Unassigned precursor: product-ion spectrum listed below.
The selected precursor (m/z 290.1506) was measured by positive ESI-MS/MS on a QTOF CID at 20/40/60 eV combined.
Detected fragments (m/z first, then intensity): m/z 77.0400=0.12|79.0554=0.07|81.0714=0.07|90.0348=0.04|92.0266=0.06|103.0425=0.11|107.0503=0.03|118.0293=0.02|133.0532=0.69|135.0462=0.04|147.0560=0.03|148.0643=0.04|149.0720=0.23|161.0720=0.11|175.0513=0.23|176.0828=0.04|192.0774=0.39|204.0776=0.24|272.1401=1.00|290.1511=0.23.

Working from [M+H]+: M = 290.1506 - 1.0073 = 289.1433 Da.
A 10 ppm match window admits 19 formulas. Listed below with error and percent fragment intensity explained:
C8H19N9OS 0.0 ppm, 95%
C15H19N3O3 +2.4 ppm, 100%
C9H20N7O2P +5.9 ppm, 88%
C8H16FN9O2 +7.7 ppm, 99%
The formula C15H19N3O3 best accounts for the observed fragments, at +2.4 ppm and RDBE 8.
Breaking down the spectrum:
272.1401 C15H18N3O2+, loss of water (H2O)
204.0776 C10H10N3O2+, loss of C5H10O
192.0774 C9H10N3O2+, loss of C6H10O
175.0513 C9H7N2O2+, loss of C6H13NO
149.0720 C8H9N2O+, loss of C7H11NO2
Fragment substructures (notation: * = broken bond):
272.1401 *CC1(CCNc2nnc(-c3ccc(OC)cc3)o2)CC1
204.0776 *CNc1nnc(-c2ccc(OC)cc2)o1
192.0774 *Nc1nnc(-c2ccc(OC)cc2)o1
175.0513 *c1nnc(-c2ccc(OC)cc2)o1
Spectrum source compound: COc1ccc(-c2nnc(NCCC3(CO)CC3)o2)cc1, C15H19N3O3.
